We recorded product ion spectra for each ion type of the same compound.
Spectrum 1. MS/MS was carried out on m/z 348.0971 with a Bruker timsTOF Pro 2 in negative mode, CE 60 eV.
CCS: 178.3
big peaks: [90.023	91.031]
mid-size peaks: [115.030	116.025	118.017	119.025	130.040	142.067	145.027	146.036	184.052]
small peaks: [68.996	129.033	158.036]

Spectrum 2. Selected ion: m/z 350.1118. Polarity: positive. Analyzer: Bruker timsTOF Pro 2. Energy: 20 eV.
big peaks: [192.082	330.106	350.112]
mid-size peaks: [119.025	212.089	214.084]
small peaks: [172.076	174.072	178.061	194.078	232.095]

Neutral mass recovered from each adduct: 349.1044 from 348.0971 as [M-H]-, 349.1045 from 350.1118 as [M+H]+.
formula	C17H14F3N3O2
fragments	from the [M+H]+ precursor, 330.106 C17H14F2N3O2+, 214.084 C11H11F3N+, 212.089 C11H12F2NO+, 192.082 C11H11FNO+
smiles	N#Cc1cc(C(=O)N2CC(O)CC2c2ccccc2C(F)(F)F)c[nH]1
